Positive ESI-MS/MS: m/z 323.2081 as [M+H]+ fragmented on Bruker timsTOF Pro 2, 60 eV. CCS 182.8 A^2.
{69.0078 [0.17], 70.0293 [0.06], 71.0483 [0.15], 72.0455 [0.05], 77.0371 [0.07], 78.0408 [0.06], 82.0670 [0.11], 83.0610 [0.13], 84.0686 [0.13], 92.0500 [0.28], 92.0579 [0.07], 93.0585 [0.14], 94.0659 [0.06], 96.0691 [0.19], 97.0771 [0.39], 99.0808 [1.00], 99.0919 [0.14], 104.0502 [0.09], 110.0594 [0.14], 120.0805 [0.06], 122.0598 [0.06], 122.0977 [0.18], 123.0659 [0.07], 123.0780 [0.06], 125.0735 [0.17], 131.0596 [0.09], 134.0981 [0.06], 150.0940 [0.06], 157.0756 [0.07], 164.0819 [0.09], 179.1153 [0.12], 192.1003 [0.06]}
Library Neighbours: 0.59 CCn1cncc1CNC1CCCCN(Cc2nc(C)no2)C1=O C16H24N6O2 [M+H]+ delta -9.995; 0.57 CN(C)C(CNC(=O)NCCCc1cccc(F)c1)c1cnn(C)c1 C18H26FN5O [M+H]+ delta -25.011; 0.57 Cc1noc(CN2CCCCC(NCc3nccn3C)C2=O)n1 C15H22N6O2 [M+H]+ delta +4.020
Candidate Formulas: C16H26N4O3 (+1.0 ppm), C11H27ClN8O (+3.7 ppm), C15H30O7 (+5.2 ppm), C14H23FN8 (-6.7 ppm), C16H31FO3S (+9.4 ppm); 18 CHNOPSFCl formulas within 10 ppm
Formula: C16H26N4O3
Fragments: 125.0735 C6H9N2O+, 122.0977 C8H12N+, 99.0808 C6H11O+, 97.0771 C5H9N2+, 96.0691 C5H8N2+, 92.0500 C6H6N+, 71.0483 C4H7O+, 69.0078 C2HN2O+
Name: 2-cyclopropyl-1-{4-[(5-ethyl-1,2,4-oxadiazol-3-yl)methyl]piperazin-1-yl}-2-methoxypropan-1-one
Smiles: CCc1nc(CN2CCN(C(=O)C(C)(OC)C3CC3)CC2)no1
